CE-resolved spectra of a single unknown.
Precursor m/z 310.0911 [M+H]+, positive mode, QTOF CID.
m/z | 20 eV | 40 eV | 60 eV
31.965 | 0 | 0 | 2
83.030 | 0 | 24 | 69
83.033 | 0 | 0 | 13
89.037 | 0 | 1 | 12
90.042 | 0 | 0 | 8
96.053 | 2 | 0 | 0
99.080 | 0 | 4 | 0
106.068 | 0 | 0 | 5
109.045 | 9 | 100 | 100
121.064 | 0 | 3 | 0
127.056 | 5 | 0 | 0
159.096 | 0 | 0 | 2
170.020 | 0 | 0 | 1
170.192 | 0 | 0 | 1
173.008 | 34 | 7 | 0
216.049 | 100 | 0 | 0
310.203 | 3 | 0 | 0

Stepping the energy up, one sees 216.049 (C9H11FNO2S+) lose its lead to 109.045 (C7H6F+).
1. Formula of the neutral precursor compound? C15H16FNO3S
2. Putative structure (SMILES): Cc1ccc(F)cc1S(=O)(=O)NCCOc1ccccc1
